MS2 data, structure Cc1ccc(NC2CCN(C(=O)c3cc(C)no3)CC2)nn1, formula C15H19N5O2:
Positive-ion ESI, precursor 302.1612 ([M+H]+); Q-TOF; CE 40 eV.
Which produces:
82.0288; 903 C4H4NO+
82.0647; 35 C5H8N+
84.0811; 126 C5H10N+
93.0451; 39 C5H5N2+
110.0243; 1000 C5H4NO2+
110.0721; 564 C5H8N3+
122.0719; 92 C6H8N3+
139.0507; 82 C6H7N2O2+
148.0872; 45 C8H10N3+
152.0713; 59 C8H10NO2+
176.1177; 24 C10H14N3+
193.0972; 118 C10H13N2O2+
CCS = 170.0
